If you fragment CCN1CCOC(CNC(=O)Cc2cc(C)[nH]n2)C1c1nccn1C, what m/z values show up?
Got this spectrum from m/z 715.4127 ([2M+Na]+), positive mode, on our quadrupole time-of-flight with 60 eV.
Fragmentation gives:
BIG PEAKS [over 30%] at m/z 369.201 [C17H26N6NaO2+].
SMALL PEAKS [up to 5%] at m/z 209.112 247.154 [C11H20N4NaO+] 129.104.
Ion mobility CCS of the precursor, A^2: 260.0
